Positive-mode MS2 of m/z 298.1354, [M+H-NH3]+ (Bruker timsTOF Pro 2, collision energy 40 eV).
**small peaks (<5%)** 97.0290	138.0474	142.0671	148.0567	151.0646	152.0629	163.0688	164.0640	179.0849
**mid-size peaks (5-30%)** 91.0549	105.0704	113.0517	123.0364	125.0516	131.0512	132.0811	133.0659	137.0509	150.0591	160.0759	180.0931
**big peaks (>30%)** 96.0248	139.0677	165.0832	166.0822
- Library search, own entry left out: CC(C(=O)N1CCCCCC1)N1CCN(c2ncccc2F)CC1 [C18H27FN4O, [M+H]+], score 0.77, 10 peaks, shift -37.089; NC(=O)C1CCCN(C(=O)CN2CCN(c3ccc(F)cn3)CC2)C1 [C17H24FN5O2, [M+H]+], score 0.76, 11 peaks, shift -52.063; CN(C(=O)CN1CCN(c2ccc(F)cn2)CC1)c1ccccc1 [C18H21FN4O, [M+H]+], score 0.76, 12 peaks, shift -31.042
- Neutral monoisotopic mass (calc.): 314.1543
- Formula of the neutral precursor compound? C17H19FN4O
- For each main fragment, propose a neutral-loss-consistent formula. 165.0832 C9H10FN2+; 139.0677 C7H8FN2+; 96.0248 C5H3FN+
- Putative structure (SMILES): c1ccccc1C(N)C(=O)N1CCN(c2ccc(F)cn2)CC1
